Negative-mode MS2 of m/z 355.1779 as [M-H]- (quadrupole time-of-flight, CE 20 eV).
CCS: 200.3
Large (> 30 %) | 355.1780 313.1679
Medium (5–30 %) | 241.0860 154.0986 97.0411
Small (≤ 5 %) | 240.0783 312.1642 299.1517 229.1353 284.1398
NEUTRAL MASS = 356.1848
FORMULA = C19H24N4O3
RDBE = 10
SMILES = CCCCC(Nc1ccc2c(c1)CCC(=O)N2)C(=O)Nc1cc(C)on1
